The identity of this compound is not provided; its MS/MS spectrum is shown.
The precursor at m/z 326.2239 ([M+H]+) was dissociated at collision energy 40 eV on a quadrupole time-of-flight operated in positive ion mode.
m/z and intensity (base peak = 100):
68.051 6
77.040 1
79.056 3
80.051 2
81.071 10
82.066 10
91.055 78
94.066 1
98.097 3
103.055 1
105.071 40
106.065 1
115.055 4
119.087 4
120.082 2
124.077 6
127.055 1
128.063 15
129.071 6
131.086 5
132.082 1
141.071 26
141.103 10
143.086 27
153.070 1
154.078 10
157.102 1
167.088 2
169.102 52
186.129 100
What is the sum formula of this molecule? C20H27N3O. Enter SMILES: NCC1CCC(NC(=O)N2C3C=C(c4ccccc4)CC2CC3)C1. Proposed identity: N-[3-(aminomethyl)cyclopentyl]-3-phenyl-8-azabicyclo[3.2.1]oct-2-ene-8-carboxamide.
